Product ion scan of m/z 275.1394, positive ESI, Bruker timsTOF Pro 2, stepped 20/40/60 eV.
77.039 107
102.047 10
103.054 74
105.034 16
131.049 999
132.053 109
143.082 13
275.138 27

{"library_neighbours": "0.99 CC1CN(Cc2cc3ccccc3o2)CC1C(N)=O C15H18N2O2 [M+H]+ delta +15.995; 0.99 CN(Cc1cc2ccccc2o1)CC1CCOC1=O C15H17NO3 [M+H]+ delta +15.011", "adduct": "[M+H]+", "formula": "C15H18N2O3", "smiles": "O=C(O)CN1CCN(Cc2cc3ccccc3o2)CC1"}
